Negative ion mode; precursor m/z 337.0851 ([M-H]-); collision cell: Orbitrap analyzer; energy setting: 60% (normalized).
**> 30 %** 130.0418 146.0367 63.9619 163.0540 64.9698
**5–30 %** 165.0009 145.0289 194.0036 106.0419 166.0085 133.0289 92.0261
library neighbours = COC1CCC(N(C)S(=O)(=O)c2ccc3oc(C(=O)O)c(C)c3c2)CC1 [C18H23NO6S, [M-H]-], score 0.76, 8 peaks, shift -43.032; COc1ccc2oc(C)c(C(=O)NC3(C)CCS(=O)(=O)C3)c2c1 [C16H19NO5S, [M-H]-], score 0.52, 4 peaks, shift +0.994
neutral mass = 338.0936
formula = C15H18N2O5S
precursor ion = C15H17N2O5S-
fragments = 146.0367 C9H6O2-; 130.0418 C9H6O-; 63.9619 O2S-
smiles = O=S(=O)(c1ccc2oc(C(=O)O)c(C)c2c1)N1CCN(C)CC1
